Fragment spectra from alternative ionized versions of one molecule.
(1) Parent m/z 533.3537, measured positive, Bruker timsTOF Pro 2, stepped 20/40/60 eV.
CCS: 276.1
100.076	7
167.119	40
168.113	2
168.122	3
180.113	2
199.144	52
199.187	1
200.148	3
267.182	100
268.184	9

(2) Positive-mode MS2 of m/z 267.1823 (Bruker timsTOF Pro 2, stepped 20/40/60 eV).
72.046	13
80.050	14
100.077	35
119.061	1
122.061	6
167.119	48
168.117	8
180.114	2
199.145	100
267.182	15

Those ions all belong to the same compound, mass 266.1732 from 533.3537 as [2M+H]+, 266.1750 from 267.1823 as [M+H]+.
{"formula": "C13H22N4O2", "fragments": "from the [M+H]+ precursor, 199.145 C10H19N2O2+; 167.119 C9H15N2O+; 100.077 C5H10NO+; 80.050 C5H6N+; 72.046 C3H6NO+", "smiles": "COC1CC(c2ncc[nH]2)N(CCC(=O)N(C)C)C1"}
